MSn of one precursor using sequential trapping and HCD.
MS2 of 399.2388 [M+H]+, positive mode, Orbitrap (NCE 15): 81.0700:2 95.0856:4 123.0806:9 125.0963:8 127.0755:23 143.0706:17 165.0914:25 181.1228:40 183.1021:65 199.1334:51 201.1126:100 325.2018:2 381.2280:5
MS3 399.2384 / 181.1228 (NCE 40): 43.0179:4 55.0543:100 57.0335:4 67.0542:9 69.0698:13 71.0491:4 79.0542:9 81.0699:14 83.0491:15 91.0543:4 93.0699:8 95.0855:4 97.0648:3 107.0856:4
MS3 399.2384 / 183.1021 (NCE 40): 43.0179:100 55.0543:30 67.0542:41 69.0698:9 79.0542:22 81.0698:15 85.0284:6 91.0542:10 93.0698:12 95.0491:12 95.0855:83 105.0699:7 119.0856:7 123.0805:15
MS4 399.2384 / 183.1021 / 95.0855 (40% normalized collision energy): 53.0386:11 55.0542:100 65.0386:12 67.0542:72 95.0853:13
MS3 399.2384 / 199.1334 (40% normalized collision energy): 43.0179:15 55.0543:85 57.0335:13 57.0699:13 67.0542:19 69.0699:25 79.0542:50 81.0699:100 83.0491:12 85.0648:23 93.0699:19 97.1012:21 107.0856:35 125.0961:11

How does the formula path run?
C21H35O7+, minus C10H18O5 gives C11H17O2+
C21H35O7+, minus C11H20O4 gives C10H15O3+, minus C3H4O3 gives C7H11+
C21H35O7+, minus C10H16O4 gives C11H19O3+
{"formula": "C21H34O7", "smiles": "CCC(CC1CCC(C(C)C(=O)O)O1)OC(=O)C(C)C1CCC(CC(C)=O)O1"}
